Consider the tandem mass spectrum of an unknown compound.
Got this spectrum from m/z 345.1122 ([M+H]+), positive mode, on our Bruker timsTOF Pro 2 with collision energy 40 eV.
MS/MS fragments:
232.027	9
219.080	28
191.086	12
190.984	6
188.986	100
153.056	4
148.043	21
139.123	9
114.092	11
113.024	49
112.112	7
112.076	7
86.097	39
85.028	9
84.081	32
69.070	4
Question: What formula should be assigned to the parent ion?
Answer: C14H21N2O6S+
Question: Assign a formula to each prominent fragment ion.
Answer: 219.080 C8H15N2O3S+, 191.086 C7H15N2O2S+, 188.986 C6H5O5S+, 148.043 C5H10NO2S+, 114.092 C6H12NO+, 113.024 C5H5O3+, 86.097 C5H12N+, 84.081 C5H10N+
Question: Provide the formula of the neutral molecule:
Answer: C14H20N2O6S
Question: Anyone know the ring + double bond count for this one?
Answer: 6
Question: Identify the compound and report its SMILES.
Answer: COC(=O)c1ccc(S(=O)(=O)NC(C)C(=O)N2CCCCC2)o1
